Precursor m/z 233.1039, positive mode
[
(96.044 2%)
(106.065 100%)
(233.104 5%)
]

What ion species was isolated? [M+H]+. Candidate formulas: C6H15F3N4S (-1.4 ppm), C11H12N4O2 (+2.6 ppm), C11H20OS2 (+4.6 ppm); 5 CHNOPSFCl formulas within 5 ppm. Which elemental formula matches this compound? C11H12N4O2. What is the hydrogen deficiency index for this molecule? 8. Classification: Organoheterocyclic compounds > Azoles > Imidazoles. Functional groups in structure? nitro, pyridine, imidazole. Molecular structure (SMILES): Cc1ncc([N+](=O)[O-])n1CCc1ccncc1. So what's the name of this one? Panidazole. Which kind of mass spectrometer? Orbitrap ID-X. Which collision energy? NCE 30%.
